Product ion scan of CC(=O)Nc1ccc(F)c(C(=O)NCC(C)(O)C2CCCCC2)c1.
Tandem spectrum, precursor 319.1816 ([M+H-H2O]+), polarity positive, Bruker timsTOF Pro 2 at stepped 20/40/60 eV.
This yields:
strong (>30%): 180.046
medium (5-30%): 81.070 83.030 110.040 111.024 123.117 152.052 197.072
weak (<5%): 131.086 132.089 138.035 139.019 160.098 209.071 319.182
